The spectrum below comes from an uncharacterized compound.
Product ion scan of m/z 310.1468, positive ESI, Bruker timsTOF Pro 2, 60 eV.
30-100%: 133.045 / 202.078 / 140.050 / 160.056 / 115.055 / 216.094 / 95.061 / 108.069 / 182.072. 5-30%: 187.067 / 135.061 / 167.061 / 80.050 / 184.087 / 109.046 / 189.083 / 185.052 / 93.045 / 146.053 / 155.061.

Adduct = [M+H]+
Formula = C17H16FN5
Smiles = Cc1cc(CNc2ncc(C)c(-c3ccccc3F)n2)ncn1
